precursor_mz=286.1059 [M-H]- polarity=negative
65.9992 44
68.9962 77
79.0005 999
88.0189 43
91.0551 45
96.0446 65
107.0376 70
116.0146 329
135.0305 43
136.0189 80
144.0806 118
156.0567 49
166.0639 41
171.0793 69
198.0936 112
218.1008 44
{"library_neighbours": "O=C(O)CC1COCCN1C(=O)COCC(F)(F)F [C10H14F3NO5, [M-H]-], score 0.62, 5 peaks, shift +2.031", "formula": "C14H16F3NO2", "smiles": "O=C(COCC(F)(F)F)NC1CC1Cc1ccccc1", "name": "N-(2-benzylcyclopropyl)-2-(2,2,2-trifluoroethoxy)acetamide", "instrument": "Bruker timsTOF Pro 2", "collision_energy": "40 eV", "ccs": "164.7"}
